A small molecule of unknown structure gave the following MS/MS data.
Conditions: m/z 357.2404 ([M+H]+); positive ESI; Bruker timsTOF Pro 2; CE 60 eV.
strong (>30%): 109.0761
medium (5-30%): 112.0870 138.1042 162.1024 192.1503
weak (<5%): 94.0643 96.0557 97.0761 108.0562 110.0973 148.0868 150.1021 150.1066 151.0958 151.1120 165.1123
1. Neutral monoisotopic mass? 356.2325
2. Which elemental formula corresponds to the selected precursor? C19H29N6O+
3. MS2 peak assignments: 192.1503 C11H18N3+, 112.0870 C5H10N3+, 109.0761 C6H9N2+
4. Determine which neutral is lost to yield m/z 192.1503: C8H11N3O
5. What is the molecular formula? C19H28N6O
6. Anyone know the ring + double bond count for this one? 9
7. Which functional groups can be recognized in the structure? amide, pyrrolidine, pyrazole
8. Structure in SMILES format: Cc1c(CC(=O)N2CC(c3nc(C(C)C)n[nH]3)C(C3CC3)C2)cnn1C
